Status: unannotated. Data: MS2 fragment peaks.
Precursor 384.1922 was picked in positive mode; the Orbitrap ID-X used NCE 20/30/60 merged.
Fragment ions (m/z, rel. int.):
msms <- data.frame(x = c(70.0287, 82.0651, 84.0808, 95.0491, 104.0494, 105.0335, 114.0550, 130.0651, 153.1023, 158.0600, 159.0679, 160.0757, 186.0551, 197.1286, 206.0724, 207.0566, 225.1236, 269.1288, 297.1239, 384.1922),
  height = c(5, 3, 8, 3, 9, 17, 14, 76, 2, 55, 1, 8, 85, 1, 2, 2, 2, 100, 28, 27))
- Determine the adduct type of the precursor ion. [M+H]+
- Monoisotopic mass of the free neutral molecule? 383.1845
- What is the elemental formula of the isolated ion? C21H26N3O4+
- Which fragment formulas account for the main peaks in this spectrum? 297.1239 C17H17N2O3+, 269.1288 C16H17N2O2+, 186.0551 C11H8NO2+, 158.0600 C10H8NO+, 130.0651 C9H8N+
- What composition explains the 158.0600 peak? C10H8NO+
- Annotated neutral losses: C4H9NO (morpholine) to 297.1239
- Which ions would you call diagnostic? 84.0808 = tetrahydropyridinium (piperidine type)
- Anyone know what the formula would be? C21H25N3O4
- What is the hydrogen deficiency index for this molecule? 11
- Functional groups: amide; benzene ring; piperidine; morpholine
- Deduced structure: N1(C(=O)c2oc(-c3ccccc3)nc2C)CCCCC1C(=O)N1CCOCC1
- Compound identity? 4-[1-(4-methyl-2-phenyl-1,3-oxazole-5-carbonyl)piperidine-2-carbonyl]morpholine
